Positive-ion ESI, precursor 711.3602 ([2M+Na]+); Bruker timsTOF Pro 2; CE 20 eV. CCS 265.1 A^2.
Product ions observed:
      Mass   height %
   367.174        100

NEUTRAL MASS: 344.1848
FORMULA: C18H24N4O3
FRAGMENTS: 367.174 C18H24N4NaO3+
